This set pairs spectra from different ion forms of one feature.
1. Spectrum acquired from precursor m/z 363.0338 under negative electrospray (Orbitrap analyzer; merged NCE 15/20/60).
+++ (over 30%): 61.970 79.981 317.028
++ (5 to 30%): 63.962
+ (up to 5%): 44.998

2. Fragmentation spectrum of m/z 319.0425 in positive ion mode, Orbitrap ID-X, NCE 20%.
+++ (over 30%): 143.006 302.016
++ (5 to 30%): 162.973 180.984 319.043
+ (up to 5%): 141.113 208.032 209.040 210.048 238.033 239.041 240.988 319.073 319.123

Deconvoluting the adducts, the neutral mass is 318.0356 from 363.0338 as [M+HCOO]-, 318.0352 from 319.0425 as [M+H]+.
Suggest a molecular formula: C11H12ClFN4O2S
Assign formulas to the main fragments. from the [M+HCOO]- precursor, 317.028 C11H11ClFN4O2S-; 79.981 H2NO2S-; 63.962 O2S-; 61.970 NOS-
Best-matching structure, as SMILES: NS(=O)(=O)CCc1cn(Cc2ccc(F)c(Cl)c2)nn1
